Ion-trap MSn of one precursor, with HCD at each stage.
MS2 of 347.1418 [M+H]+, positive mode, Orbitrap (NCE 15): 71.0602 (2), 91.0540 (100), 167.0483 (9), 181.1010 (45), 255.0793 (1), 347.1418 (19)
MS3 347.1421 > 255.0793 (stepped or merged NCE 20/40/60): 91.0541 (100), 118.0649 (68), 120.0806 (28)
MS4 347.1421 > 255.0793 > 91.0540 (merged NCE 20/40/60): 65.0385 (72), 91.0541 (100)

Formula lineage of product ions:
C18H23N2O3S+ -(C7H8)-> C11H15N2O3S+ -(C4H8N2O3S)-> C7H7+
- Anyone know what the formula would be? C18H22N2O3S
- Proposed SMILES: c1(CN(C)C(=O)CN(Cc2ccccc2)S(C)(=O)=O)ccccc1
